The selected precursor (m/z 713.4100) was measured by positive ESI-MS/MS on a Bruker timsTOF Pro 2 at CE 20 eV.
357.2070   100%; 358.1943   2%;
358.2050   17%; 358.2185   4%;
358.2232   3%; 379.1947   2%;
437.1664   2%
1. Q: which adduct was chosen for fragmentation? [2M+H]+
2. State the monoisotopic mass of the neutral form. 356.2012
3. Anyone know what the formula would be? C20H25FN4O
